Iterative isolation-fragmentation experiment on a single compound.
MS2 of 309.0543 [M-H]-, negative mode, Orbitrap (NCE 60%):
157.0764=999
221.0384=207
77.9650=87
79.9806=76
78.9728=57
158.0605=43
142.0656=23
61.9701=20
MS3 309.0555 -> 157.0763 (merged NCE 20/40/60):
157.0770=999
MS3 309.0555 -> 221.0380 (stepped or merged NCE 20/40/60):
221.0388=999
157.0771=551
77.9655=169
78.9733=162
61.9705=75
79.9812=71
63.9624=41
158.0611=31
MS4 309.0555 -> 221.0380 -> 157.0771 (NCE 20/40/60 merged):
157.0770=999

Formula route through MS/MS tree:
C13H13N2O5S- -(C3H4O3)-> C10H9N2O2S-
Formula	C13H14N2O5S
Smiles	Cc1ccc(S(=O)(=O)NCC(O)C(=O)O)c2cccnc12
Name	(2S)-2-hydroxy-3-(8-methylquinoline-5-sulfonamido)propanoic acid
